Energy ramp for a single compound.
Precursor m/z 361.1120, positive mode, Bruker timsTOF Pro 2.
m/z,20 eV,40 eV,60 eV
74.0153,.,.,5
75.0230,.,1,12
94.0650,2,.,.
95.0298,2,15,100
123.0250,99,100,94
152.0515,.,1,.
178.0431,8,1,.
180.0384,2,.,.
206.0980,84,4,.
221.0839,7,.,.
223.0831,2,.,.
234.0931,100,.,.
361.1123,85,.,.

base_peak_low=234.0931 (C13H13FNO2+); base_peak_high=95.0298 (C6H4F+)
Question: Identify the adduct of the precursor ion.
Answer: [M+H]+
Question: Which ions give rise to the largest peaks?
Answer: 234.0931 C13H13FNO2+; 206.0980 C12H13FNO+; 123.0250 C7H4FO+; 95.0298 C6H4F+; 75.0230 C6H3+
Question: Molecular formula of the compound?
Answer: C19H18ClFN2O2
Question: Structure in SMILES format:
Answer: O=C(Nc1ccc(Cl)cc1)C1CCN(C(=O)c2ccc(F)cc2)CC1
